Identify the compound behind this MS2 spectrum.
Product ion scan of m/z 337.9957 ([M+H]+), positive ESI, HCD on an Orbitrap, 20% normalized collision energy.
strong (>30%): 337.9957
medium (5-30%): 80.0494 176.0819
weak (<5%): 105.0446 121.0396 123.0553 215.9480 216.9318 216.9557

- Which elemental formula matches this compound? C13H12BrN3OS
- Enter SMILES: CCC(=NNC(=O)c1cccnc1)c1ccc(Br)s1
